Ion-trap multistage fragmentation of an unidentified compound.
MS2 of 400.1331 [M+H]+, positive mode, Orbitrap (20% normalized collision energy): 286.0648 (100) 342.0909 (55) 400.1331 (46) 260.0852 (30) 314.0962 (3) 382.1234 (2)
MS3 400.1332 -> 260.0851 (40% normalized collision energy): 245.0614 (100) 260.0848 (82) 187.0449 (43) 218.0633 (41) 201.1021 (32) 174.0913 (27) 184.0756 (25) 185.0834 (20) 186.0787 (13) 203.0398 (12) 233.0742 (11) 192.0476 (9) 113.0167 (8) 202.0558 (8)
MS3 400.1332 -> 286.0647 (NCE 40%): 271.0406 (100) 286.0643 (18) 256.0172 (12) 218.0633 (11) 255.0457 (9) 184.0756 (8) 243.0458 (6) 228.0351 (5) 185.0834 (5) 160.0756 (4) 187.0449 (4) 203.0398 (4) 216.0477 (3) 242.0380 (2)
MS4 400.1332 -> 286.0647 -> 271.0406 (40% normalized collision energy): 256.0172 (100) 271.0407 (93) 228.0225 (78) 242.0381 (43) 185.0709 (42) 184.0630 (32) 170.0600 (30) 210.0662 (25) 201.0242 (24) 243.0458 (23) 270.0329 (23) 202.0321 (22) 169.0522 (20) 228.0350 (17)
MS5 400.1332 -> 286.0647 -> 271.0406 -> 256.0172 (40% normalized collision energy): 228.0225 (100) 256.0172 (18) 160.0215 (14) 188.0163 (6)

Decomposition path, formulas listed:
C20H22N3O4S+ -(C7H8O3)-> C13H14N3OS+
C20H22N3O4S+ -(C6H10O2)-> C14H12N3O2S+ -(CH3)-> C13H9N3O2S+ -(CH3)-> C12H6N3O2S+
Formula	C20H21N3O4S
Smiles	COc1ccc2[nH]c(C)c(-c3csc(NC(=O)C4CC(=O)OC4(C)C)n3)c2c1
